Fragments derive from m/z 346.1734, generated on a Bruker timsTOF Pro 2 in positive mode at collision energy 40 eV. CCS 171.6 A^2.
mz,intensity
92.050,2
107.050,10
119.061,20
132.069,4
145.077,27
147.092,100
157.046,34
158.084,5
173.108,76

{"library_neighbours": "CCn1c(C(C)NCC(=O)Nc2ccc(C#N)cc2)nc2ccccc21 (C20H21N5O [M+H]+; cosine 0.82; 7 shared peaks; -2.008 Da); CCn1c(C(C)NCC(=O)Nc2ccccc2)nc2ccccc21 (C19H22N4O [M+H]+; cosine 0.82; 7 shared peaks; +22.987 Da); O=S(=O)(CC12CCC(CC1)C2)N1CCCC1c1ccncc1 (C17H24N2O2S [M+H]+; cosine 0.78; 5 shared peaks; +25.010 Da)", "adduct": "[M+H]+", "candidate_formulas": "C19H21F2N3O (+2.5 ppm), C12H29FN3O3PS (+2.9 ppm), C19H24FN3S (-4.0 ppm), C9H25FN7O4P (-8.2 ppm); 43 CHNOPSFCl formulas within 10 ppm", "formula": "C19H21F2N3O", "precursor_ion": "C19H22F2N3O+", "fragments": "173.108 C11H13N2+; 157.046 C8H7F2O+; 147.092 C9H11N2+; 145.077 C9H9N2+; 119.061 C7H7N2+", "groups": "secondary amine; benzene ring; imidazole", "smiles": "CCn1c(C(C)NCc2ccc(OC(F)F)cc2)nc2ccccc21"}
